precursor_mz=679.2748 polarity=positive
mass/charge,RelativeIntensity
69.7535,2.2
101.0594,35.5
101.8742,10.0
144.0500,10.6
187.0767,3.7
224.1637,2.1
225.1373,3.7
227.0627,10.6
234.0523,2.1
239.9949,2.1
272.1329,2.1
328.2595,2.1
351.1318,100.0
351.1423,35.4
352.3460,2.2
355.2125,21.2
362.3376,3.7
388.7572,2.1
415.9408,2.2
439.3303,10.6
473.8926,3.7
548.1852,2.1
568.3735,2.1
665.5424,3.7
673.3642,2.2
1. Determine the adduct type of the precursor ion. [2M+Na]+
2. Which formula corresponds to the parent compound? C18H20N2O4
3. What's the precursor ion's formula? C36H40N4NaO8+
4. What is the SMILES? CNC(=O)c1cc(OC)ccc1NC(=O)c1ccccc1COC
5. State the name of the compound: 5-methoxy-2-[2-(methoxymethyl)benzamido]-N-methylbenzamide
6. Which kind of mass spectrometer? Bruker timsTOF Pro 2
7. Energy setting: 20/40/60 eV combined
8. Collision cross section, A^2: 289.4
